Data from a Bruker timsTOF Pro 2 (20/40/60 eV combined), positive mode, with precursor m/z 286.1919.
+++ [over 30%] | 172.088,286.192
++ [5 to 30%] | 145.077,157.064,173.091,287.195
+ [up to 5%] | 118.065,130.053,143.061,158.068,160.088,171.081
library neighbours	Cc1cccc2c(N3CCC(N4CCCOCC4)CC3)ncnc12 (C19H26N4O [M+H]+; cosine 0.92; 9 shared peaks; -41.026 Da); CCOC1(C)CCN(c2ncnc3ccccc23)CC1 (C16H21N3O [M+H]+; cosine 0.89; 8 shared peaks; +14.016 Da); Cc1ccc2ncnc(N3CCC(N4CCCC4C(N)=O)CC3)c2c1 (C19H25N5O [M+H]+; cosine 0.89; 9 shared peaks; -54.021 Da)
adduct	[M+H]+
formula	C17H23N3O
fragments	172.088 C10H10N3+; 145.077 C9H9N2+; 143.061 C9H7N2+
smiles	COC1CCN(c2ncnc3c(C)cccc23)CC1(C)C
